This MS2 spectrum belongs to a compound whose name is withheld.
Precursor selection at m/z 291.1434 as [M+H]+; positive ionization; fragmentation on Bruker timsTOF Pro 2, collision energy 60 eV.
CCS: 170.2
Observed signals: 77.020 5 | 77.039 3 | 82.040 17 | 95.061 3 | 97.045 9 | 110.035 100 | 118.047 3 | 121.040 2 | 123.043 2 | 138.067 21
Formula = C12H17F3N4O
Smiles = CCn1cc(NC(=O)N2CCC(C(F)(F)F)CC2)cn1
